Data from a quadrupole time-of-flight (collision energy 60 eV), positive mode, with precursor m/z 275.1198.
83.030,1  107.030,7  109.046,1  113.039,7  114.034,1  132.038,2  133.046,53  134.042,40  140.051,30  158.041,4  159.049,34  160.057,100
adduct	[M+H]+
neutral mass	274.1118
formula	C15H15FN2O2
smiles	C(c1ccc(F)c2cccnc12)N1CCCC1C(=O)O
